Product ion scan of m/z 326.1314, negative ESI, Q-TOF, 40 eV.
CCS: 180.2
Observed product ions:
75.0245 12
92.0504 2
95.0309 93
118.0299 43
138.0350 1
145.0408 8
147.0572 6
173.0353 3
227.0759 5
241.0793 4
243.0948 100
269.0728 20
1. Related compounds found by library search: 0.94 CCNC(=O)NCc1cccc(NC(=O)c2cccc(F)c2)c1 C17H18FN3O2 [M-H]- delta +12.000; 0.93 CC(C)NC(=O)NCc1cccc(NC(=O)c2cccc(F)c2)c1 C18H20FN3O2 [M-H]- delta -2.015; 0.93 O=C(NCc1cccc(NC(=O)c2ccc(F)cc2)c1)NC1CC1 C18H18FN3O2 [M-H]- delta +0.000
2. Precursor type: [M-H]-
3. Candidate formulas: C10H20ClF2N7O (+0.3 ppm), C11H18FN9S (-1.0 ppm), C18H18FN3O2 (+1.1 ppm); 41 CHNOPSFCl formulas within 10 ppm
4. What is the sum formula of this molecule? C18H18FN3O2
5. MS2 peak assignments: 269.0728 C15H10FN2O2-, 243.0948 C14H12FN2O-, 118.0299 C7H4NO-, 95.0309 C6H4F-, 75.0245 C6H3-
6. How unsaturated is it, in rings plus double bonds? 11
7. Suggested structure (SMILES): O=C(NCc1cccc(NC(=O)c2cccc(F)c2)c1)NC1CC1
